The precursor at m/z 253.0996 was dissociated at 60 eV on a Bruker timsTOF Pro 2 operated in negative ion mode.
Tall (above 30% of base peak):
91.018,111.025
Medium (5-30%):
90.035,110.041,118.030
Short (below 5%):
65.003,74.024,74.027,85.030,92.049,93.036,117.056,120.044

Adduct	[M-H]-
Neutral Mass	254.1067
Fragments	111.025 C6H4FO-; 91.018 C6H3O-; 90.035 C6H4N-
Formula	C12H15FN2O3
Groups	amide, benzene ring, aryl fluoride
Smiles	CC(CC(N)=O)NC(=O)COc1ccccc1F
